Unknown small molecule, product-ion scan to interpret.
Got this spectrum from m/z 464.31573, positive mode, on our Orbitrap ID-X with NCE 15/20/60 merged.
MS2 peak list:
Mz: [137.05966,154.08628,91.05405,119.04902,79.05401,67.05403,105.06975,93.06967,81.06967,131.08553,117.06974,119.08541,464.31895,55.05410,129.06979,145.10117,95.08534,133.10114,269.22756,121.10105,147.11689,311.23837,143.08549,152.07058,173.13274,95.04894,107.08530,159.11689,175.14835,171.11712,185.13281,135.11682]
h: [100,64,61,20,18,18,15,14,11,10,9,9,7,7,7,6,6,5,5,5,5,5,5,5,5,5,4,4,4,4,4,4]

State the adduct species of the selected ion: [M+H]+. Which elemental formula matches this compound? C30H41NO3. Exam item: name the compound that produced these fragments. dopamine-C22:6. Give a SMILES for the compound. CCC=CCC=CCC=CCC=CCC=CCC=CCCC(=O)NCCc1ccc(O)c(O)c1.
